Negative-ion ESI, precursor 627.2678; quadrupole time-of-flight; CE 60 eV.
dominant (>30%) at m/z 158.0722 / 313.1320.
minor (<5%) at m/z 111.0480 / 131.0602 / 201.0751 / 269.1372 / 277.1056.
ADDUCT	[2M-H]-
FORMULA	C16H18N4O3
PRECURSOR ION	C32H35N8O6-
SMILES	Cc1cc(-n2cncn2)ccc1C(=O)NC1CCC(C(=O)O)C1
NAME	(1S,3R)-3-[2-methyl-4-(1H-1,2,4-triazol-1-yl)benzamido]cyclopentane-1-carboxylic acid
